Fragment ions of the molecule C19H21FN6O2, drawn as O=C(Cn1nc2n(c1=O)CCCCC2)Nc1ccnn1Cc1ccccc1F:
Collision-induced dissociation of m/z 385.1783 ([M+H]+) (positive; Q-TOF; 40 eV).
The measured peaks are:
83.0291:33 96.0810:88 109.0451:861[C7H6F+] 154.0982:55 166.0981:999[C8H12N3O+] 192.0937:63[C10H11FN3+] 204.0941:69[C11H11FN3+]
Ion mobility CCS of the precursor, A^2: 191.3
